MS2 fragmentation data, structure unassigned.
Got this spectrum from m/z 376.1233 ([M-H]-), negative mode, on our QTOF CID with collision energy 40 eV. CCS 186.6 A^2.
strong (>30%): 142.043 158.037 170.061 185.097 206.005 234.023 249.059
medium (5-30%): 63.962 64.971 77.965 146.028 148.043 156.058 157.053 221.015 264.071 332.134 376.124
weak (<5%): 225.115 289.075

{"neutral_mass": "377.1297", "precursor_ion": "C19H22NO5S-", "fragments": "332.134 C18H22NO3S-, 264.071 C13H14NO3S-, 249.059 C13H13O3S-, 234.023 C11H8NO3S-, 185.097 C13H13O-, 142.043 C10H6O-, 77.965 NO2S-, 64.971 HO2S-", "neutral_losses": "CO2 (carbon dioxide) to 332.134", "formula": "C19H23NO5S", "rdbe": "9", "groups": "carboxylic acid, sulfonamide, benzene ring, piperidine", "name": "1-[(4-propoxynaphthalen-1-yl)sulfonyl]piperidine-4-carboxylic acid", "smiles": "CCCOc1ccc(S(=O)(=O)N2CCC(C(=O)O)CC2)c2ccccc12"}
